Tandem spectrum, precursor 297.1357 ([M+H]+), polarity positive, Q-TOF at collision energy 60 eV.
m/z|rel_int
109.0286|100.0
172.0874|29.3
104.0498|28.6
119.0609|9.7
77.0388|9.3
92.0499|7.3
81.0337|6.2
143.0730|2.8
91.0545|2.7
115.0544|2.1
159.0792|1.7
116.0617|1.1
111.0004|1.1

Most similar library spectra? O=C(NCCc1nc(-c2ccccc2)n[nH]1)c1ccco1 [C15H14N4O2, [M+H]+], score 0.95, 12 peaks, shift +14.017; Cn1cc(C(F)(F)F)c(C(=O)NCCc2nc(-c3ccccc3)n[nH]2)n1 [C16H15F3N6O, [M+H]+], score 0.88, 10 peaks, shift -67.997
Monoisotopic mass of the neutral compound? 296.1273
Proposed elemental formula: C16H16N4O2
State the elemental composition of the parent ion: C16H17N4O2+
What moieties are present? amide, benzene ring, furan
Proposed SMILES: c1(-c2ccccc2)n[nH]c(CCNC(=O)c2occc2C)n1
